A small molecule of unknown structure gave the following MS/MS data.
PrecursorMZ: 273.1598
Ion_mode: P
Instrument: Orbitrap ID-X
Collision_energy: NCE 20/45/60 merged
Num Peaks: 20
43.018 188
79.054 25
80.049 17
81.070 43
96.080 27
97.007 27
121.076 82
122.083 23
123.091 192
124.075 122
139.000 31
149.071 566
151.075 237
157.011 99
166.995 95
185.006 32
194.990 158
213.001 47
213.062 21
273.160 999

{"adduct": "[M+H]+", "formula": "C16H20N2O2", "smiles": "Cc1ccc(NC(=O)c2cc(C(C)C)oc2C)c(C)n1"}
